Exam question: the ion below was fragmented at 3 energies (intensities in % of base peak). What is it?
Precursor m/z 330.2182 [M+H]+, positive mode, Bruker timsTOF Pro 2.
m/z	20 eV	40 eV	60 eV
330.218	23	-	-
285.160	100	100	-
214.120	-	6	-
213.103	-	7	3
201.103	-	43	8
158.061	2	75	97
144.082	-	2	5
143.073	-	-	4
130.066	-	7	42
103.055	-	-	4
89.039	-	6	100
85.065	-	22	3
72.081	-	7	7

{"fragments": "285.160 C17H21N2O2+; 201.103 C12H13N2O+; 158.061 C10H8NO+; 130.066 C9H8N+; 85.065 C5H9O+", "formula": "C19H27N3O2", "name": "N-[2-(dimethylamino)ethyl]-1-methyl-N-[(oxolan-2-yl)methyl]-1H-indole-2-carboxamide", "smiles": "CN(C)CCN(CC1CCCO1)C(=O)c1cc2ccccc2n1C"}
